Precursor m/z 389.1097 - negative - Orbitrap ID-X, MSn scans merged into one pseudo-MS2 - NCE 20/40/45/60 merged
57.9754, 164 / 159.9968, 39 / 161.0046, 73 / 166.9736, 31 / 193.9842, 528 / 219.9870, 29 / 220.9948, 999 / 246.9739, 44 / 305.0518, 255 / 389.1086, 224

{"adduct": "[M-H]-", "neutral_mass": "390.1184", "candidate_formulas": "C16H21F2N2O5P (+3.5 ppm), C18H22N4O2S2 (-3.7 ppm), C21H24ClO3P (+4.7 ppm); 78 CHNOPSFCl formulas within 5 ppm", "formula": "C18H22N4O2S2", "fragments": "246.9739 C9H3N4OS2-, 220.9948 C8H5N4S2-", "smiles": "CC(C)CC(=O)Nc1nc2cc3sc(NC(=O)CC(C)C)nc3cc2s1"}
